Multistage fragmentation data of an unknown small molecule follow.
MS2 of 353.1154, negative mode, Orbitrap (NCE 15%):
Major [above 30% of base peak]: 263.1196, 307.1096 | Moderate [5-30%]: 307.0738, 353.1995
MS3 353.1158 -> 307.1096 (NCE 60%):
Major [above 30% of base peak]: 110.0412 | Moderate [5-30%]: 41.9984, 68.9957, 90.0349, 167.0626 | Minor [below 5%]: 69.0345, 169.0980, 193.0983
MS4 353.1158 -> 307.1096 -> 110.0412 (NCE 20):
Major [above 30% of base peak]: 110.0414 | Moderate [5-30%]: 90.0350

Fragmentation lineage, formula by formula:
C16H18FN2O6- -(CH2O2)-> C15H16FN2O4- -(C9H11NO4)-> C6H5FN-
Adduct	[M+HCOO]-
Formula	C15H17FN2O4
Smiles	C1CCCC(=O)N(CC(=O)Nc2ccc(F)c(C(=O)O)c2)C1
